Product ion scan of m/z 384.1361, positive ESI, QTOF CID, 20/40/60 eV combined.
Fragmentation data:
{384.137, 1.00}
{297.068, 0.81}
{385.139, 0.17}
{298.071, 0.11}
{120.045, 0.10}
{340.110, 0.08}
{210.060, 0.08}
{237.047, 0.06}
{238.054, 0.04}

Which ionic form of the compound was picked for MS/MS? [M+H]+. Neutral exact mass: 383.1281. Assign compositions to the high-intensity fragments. 340.110 C18H15FN3O3+, 297.068 C16H10FN2O3+, 210.060 C13H7FN2+. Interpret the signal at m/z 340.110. C18H15FN3O3+. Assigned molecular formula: C20H18FN3O4. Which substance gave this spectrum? methyl 3-(3-fluorophenyl)-2-(morpholin-4-yl)-4-oxo-3,4-dihydroquinazoline-7-carboxylate. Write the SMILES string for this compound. COC(=O)c1ccc2c(=O)n(-c3cccc(F)c3)c(N3CCOCC3)nc2c1.
